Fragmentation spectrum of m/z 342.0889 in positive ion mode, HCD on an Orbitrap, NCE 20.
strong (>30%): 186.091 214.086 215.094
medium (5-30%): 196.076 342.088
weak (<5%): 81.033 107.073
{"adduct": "[M+H]+", "formula": "C19H16ClNO3", "smiles": "CN(C(=O)c1ccc(COc2ccccc2Cl)o1)c1ccccc1"}
